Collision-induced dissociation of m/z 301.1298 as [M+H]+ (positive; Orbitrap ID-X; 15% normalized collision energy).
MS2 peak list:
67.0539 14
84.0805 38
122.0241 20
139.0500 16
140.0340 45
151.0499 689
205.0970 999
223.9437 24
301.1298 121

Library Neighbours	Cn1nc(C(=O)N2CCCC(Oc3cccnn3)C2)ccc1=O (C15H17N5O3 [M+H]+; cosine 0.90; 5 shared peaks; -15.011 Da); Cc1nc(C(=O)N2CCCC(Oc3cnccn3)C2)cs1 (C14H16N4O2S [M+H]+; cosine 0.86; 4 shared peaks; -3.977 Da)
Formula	C15H16N4O3
Fragments	205.0970 C11H13N2O2+, 151.0499 C7H7N2O2+, 84.0805 C5H10N+
Diagnostic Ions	84.0805 = tetrahydropyridinium (piperidine type)
Groups	amide; pyridine; piperidine
Smiles	O=C(c1ccc[nH]c1=O)N1CCC(Oc2cnccn2)CC1
